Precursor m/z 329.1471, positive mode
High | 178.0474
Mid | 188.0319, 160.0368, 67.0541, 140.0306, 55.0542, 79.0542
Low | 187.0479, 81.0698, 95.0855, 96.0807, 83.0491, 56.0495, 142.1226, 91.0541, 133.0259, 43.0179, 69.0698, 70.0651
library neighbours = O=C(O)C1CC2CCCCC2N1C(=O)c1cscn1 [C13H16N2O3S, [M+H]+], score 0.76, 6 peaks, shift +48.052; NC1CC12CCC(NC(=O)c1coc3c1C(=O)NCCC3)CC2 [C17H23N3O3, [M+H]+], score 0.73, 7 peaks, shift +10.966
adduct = [M+H]+
formula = C16H19F3N2O2
precursor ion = C16H20F3N2O2+
smiles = O=C(Cc1cc(C(F)(F)F)ccn1)N1CC(C2CCOCC2)C1
instrument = Orbitrap ID-X
collision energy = NCE 60%
